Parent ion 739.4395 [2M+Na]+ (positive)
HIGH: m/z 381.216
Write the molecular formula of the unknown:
C21H30N2O3
Instrument:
Bruker timsTOF Pro 2
Energy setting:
40 eV
Collision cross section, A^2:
273.4
